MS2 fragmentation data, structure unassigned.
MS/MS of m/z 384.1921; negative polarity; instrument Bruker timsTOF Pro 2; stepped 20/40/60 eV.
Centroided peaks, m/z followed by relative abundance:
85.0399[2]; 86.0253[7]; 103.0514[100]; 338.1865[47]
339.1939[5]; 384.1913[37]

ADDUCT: [M+HCOO]-
FORMULA: C20H25N3O2
SMILES: C1C(NC(=O)NCCO)C(c2ccccc2)CN1Cc1ccccc1
NAME: 1-[(3S,4R)-1-benzyl-4-phenylpyrrolidin-3-yl]-3-(2-hydroxyethyl)urea
